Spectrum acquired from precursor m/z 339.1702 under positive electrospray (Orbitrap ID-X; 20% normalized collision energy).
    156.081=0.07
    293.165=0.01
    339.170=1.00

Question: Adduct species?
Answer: [M+H]+
Question: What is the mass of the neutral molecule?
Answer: 338.1630
Question: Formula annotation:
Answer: C20H22N2O3
Question: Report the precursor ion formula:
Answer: C20H23N2O3+
Question: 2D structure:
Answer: C(CNC(=O)C12CCC(C(=O)O)(CC1)C2)c1cnc2ccccc2c1
